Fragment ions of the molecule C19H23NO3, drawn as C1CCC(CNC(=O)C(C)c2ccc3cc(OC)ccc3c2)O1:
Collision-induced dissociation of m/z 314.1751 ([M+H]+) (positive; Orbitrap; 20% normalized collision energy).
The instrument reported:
Product m/z: 85.065; 102.091; 185.096; 230.118; 314.175
I: 0.051; 1.000; 0.877; 0.021; 0.617
ann: C5H9O+; C5H12NO+; C13H13O+; C14H16NO2+; C19H24NO3+
